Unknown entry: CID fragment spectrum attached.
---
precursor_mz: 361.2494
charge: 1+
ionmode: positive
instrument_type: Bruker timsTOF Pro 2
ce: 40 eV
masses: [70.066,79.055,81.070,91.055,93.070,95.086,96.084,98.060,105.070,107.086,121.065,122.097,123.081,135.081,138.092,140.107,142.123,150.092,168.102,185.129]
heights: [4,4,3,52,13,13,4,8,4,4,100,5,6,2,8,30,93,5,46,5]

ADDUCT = [M+H]+
FORMULA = C21H32N2O3
GROUPS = methoxy, urea, benzene ring, pyrrolidine
SMILES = COc1ccccc1CC(NC(=O)N1CCC(C2CCOC2)C1)C(C)C
